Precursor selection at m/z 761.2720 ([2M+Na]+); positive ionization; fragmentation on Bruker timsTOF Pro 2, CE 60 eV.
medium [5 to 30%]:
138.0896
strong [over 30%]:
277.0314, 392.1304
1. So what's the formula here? C16H18F3N5O2
2. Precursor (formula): C32H36F6N10NaO4+
